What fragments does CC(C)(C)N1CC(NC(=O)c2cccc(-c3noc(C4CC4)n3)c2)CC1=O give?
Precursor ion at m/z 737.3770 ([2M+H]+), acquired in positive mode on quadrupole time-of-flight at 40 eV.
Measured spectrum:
• (84.0448 14) = C4H6NO+
• (140.1077 8) = C8H14NO+
• (188.1439 12)
• (213.0674 2) = C12H9N2O2+
• (230.0925 40) = C12H12N3O2+
• (313.1303 100) = C16H17N4O3+
• (369.1927 70) = C20H25N4O3+
